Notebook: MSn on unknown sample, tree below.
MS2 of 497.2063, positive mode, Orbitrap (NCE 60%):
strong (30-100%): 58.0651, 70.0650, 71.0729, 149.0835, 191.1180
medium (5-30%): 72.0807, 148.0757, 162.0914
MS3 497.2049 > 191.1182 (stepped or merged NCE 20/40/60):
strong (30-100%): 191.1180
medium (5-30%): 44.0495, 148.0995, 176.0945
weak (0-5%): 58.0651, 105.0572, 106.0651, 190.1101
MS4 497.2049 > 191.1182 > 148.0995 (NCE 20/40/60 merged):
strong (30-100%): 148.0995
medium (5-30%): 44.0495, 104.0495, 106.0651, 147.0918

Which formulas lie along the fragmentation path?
C25H30ClN6O3+ -(C14H15ClN4O2)-> C11H15N2O+ -(C2H3O)-> C9H12N2+
1. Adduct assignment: [M+H]+
2. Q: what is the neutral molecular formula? C25H29ClN6O3
3. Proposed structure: C1CN(c2ccc(Nc3ncc(Cl)c(Oc4cccc(NC(=O)CC)c4)n3)c(OC)c2)CCN1C
